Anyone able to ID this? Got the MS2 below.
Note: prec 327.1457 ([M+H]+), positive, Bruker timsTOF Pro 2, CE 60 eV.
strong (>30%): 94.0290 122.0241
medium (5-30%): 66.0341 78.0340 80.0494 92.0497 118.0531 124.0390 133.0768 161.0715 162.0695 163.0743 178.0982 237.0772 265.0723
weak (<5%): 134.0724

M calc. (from [M+H]+): 327.1457 - 1.0073 = 326.1384 Da
Even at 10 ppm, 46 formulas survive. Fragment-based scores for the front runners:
C10H18N10OS -0.5 ppm, 95%
C17H18N4O3 +1.6 ppm, 98%
C11H19N8O2P +4.8 ppm, 100%
C10H15FN10O2 +6.4 ppm, 98%
Coverage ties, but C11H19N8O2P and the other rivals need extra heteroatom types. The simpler C17H18N4O3 is right (+1.6 ppm; RDBE 11).
Explained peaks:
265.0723 C14H9N4O2+, loss of C3H10O
178.0982 C9H12N3O+, loss of C8H7NO2
122.0241 C6H4NO2+, loss of C11H15N3O
118.0531 C7H6N2+, loss of C10H13N2O3
94.0290 C5H4NO+, loss of C12H15N3O2
92.0497 C6H6N+, loss of C11H13N3O3
66.0341 C4H4N+, loss of C13H15N3O3
What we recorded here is N-(1,3-dimethyl-2-oxo-2,3-dihydro-1H-1,3-benzodiazol-5-yl)-2-ethoxypyridine-3-carboxamide, with formula C17H18N4O3 and SMILES CCOc1ncccc1C(=O)Nc1ccc2c(c1)n(C)c(=O)n2C.
